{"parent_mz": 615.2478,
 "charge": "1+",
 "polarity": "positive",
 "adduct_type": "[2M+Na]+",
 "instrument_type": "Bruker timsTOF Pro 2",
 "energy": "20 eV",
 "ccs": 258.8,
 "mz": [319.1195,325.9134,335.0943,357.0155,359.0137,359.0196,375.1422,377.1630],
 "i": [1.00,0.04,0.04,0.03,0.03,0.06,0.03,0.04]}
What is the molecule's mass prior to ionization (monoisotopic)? 296.1292
What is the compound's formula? C15H21ClN2O2
Elemental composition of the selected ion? C30H42Cl2N4NaO4+
